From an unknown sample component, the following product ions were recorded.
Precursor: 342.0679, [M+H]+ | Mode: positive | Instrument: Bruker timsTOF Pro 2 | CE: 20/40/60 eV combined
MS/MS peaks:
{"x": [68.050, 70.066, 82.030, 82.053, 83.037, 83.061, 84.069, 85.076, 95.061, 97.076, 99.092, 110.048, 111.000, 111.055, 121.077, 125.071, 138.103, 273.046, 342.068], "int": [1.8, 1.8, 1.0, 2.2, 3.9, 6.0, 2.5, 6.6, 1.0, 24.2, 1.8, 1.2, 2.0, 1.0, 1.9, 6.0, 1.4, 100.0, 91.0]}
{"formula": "C14H16ClN3O3S", "smiles": "O=S(=O)(c1cccc(Cl)c1)N1CCN(Cc2ccon2)CC1", "name": "1-(3-chlorobenzenesulfonyl)-4-[(1,2-oxazol-3-yl)methyl]piperazine"}
